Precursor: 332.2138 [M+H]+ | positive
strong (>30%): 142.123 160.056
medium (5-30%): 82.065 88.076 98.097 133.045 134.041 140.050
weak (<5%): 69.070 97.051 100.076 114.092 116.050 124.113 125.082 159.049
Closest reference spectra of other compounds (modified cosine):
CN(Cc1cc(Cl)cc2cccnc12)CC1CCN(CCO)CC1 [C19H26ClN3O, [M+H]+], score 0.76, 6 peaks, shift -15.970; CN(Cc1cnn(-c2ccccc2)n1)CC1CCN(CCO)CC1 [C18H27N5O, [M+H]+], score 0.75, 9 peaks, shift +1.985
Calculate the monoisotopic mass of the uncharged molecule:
331.2060
Candidate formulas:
C19H26FN3O (+1.6 ppm), C22H25N3 (+5.1 ppm), C19H29N3S (-5.1 ppm), C12H23F2N9 (+6.3 ppm); 16 CHNOPSFCl formulas within 10 ppm
Identify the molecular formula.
C19H26FN3O
The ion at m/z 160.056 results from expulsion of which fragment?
C9H20N2O
What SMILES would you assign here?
CN(Cc1ccc(F)c2cccnc12)CC1CCN(CCO)CC1
Instrument:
Bruker timsTOF Pro 2
CE:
60 eV
CCS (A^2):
176.7
